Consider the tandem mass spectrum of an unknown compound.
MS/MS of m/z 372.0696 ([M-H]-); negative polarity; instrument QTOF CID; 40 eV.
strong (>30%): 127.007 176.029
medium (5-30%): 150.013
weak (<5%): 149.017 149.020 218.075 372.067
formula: C17H16ClN5OS
smiles: O=C(Nc1ccc(Cl)cn1)C1CCCN(c2ncnc3sccc23)C1
